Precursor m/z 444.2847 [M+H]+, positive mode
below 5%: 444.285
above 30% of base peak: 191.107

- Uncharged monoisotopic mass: 443.2784
- Top-ranked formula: C25H37N3O4
- Fragment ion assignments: 191.107 C12H15O2+
- Can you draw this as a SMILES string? CCOc1cc2c(cc1CNC(=O)N1CCC(CC(=O)NC3CCCC3)CC1)OC(C)C2
- Which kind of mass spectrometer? Orbitrap ID-X
- Energy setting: NCE 15
